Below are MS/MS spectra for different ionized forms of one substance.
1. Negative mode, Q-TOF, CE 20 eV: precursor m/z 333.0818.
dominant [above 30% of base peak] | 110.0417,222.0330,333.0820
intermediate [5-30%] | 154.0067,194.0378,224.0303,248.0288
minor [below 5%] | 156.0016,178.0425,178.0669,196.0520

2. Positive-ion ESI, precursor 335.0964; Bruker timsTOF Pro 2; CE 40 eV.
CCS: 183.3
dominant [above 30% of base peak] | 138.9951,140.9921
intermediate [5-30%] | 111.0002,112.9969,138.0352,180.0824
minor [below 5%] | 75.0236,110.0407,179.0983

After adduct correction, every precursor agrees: 334.0891 from 333.0818 as [M-H]-, 334.0891 from 335.0964 as [M+H]+.
Q: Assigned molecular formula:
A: C17H16ClFN2O2
Q: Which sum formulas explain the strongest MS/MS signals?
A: from the [M-H]- precursor, 222.0330 C11H9ClNO2-, 194.0378 C10H9ClNO-, 178.0669 C10H9FNO-, 154.0067 C7H5ClNO-, 110.0417 C6H5FN-
Q: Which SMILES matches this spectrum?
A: C(CCC(=O)Nc1ccc(F)cc1)NC(=O)c1ccc(Cl)cc1
